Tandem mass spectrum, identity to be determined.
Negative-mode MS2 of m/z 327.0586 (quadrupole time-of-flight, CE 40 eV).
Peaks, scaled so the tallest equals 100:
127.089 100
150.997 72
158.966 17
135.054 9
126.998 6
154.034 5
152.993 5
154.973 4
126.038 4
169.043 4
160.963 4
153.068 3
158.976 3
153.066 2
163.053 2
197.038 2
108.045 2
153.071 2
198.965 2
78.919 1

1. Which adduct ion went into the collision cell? [M-H]-
2. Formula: C14H17ClN2O3S
3. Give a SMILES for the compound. NC(=O)C1CCCN(C(=O)CS(=O)c2cccc(Cl)c2)C1
